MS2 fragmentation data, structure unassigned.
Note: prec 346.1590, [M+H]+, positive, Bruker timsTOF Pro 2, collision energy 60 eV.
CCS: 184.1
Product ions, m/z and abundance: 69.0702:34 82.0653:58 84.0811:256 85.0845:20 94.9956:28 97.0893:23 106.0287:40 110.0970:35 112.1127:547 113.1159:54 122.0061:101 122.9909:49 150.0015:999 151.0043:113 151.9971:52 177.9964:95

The [M+H]+ assignment implies a neutral mass of 346.1590 - 1.0073 = 345.1517 Da.
Of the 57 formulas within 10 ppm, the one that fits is C18H23N3O2S (+1.8 ppm, RDBE 9).
Identify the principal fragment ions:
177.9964 C8H4NO2S+, loss of C10H20N2
150.0015 C7H4NOS+, loss of C11H20N2O
122.0061 C6H4NS+, loss of C12H20N2O2
112.1127 C7H14N+, loss of C11H10N2O2S
110.0970 C7H12N+, loss of C11H12N2O2S
84.0811 C5H10N+, loss of C13H14N2O2S; tetrahydropyridinium (piperidine type)
82.0653 C5H8N+, loss of C13H16N2O2S
69.0702 C5H9+, loss of C13H15N3O2S
These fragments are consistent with N-cyclopropyl-N-(1-ethylpiperidin-4-yl)-2-(furan-2-yl)-1,3-thiazole-5-carboxamide, C18H23N3O2S (CCN1CCC(N(C(=O)c2cnc(-c3ccco3)s2)C2CC2)CC1).
